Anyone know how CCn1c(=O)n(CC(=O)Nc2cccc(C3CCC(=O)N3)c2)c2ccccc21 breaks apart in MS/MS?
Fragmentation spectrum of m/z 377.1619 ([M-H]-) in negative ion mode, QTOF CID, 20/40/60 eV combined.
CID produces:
- 377.1626 (100) C21H21N4O3-
- 161.0725 (38) C9H9N2O-
- 133.0408 (32) C7H5N2O-
- 201.0669 (23) C11H9N2O2-
- 175.0877 (13) C10H11N2O-
- 117.0458 (9) C7H5N2-
- 132.0332 (5) C7H4N2O-
- 173.0355 (4) C9H5N2O2-
- 145.0409 (4) C8H5N2O-
- 82.0304 (3) C4H4NO-
Collision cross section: 200.6
